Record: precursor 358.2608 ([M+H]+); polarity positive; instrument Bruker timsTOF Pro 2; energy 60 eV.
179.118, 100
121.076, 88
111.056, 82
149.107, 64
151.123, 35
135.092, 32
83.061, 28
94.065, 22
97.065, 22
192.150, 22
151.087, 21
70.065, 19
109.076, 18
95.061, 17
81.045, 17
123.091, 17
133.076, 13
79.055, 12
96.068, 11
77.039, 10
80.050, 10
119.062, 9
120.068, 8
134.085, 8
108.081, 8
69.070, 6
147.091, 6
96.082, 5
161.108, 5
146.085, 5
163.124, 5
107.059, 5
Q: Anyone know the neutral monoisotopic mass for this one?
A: 357.2529
Q: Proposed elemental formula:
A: C20H31N5O
Q: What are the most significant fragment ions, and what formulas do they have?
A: 179.118 C10H15N2O+; 151.123 C9H15N2+; 149.107 C9H13N2+; 135.092 C8H11N2+; 121.076 C7H9N2+; 111.056 C5H7N2O+; 94.065 C6H8N+; 83.061 C4H7N2+
Q: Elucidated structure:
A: CCn1nccc1C1CCN(CC2CCCOC2c2nccn2C)CC1
